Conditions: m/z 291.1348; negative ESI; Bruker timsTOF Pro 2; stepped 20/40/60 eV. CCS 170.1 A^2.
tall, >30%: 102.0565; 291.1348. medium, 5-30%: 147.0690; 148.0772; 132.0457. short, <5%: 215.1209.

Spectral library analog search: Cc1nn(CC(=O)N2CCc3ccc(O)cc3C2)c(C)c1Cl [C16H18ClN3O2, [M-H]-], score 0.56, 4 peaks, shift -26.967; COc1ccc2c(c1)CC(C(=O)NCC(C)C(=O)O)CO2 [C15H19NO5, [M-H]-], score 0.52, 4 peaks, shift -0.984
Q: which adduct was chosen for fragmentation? [M-H]-
neutral_monoisotopic_mass: 292.1423
Deduce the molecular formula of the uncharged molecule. C15H20N2O4
Precursor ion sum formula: C15H19N2O4-
Determine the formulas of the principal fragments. 148.0772 C9H10NO-; 147.0690 C9H9NO-; 102.0565 C4H8NO2-
What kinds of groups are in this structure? ester; amide; methoxy; benzene ring
Can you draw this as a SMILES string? COC(=O)C(C)(C)NC(=O)Cc1ccc(NC(C)=O)cc1
